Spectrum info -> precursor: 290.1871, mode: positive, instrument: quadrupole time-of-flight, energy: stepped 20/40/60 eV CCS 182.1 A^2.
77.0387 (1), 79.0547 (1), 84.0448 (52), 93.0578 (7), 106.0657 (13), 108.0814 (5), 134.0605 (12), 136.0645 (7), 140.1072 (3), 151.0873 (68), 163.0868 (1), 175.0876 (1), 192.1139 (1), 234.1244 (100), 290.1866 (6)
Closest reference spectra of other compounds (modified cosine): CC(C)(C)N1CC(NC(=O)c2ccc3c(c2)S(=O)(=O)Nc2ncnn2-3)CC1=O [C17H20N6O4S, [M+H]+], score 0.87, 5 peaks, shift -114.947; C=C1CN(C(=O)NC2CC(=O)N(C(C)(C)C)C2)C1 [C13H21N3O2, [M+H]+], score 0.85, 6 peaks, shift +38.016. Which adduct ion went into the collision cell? [M+H]+. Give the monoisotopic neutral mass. 289.1790. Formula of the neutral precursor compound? C16H23N3O2. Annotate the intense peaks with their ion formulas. 234.1244 C12H16N3O2+, 151.0873 C8H11N2O+, 136.0645 C7H8N2O+, 134.0605 C8H8NO+, 108.0814 C7H10N+, 106.0657 C7H8N+, 93.0578 C6H7N+, 84.0448 C4H6NO+. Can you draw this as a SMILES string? CCc1cncc(C(=O)NC2CC(=O)N(C(C)(C)C)C2)c1.
